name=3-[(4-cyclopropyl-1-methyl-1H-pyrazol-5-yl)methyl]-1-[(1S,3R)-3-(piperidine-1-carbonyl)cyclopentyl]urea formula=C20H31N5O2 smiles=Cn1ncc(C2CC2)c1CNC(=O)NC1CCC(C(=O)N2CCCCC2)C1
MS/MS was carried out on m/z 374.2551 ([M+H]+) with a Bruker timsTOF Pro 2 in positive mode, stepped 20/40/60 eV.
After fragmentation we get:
- major (>30%): 223.1455 [C12H19N2O2+] 180.1394 [C11H18NO+] 152.1198 [C8H14N3+]
- moderate (5-30%): 197.1657 [C11H21N2O+] 135.0927 [C8H11N2+] 123.0929 [C7H11N2+] 112.0769 [C6H10NO+] 86.0978 [C5H12N+]
- minor (<5%): 108.0819 [C7H10N+] 94.0661 [C6H8N+]
CCS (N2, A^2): 196.1
